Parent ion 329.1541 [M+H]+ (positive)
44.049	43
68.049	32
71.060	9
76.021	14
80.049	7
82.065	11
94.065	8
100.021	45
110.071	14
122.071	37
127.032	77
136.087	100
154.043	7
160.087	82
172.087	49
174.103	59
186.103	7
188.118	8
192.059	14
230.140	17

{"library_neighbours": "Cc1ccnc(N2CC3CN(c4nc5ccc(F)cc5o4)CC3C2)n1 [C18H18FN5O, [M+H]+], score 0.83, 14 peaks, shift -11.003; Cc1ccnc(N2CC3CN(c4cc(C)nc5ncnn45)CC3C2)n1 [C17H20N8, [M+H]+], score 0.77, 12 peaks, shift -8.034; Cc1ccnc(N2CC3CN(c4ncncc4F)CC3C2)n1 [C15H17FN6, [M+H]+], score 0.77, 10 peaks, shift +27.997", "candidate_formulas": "C16H20N6S (-0.6 ppm), C18H23F3S (-1.3 ppm), C15H21F5O2 (+2.0 ppm), C11H24N2O9 (-4.1 ppm), C15H24F4OS (-4.8 ppm); 25 CHNOPSFCl formulas within 5 ppm", "formula": "C16H20N6S", "fragments": "160.087 C9H10N3+, 136.087 C7H10N3+, 127.032 C5H7N2S+", "smiles": "c1(N2CC3CN(c4nc(C5CC5)ns4)CC3C2)nccc(C)n1", "name": "2-[5-(3-cyclopropyl-1,2,4-thiadiazol-5-yl)-octahydropyrrolo[3,4-c]pyrrol-2-yl]-4-methylpyrimidine", "instrument": "Orbitrap ID-X", "collision_energy": "60% (normalized)"}
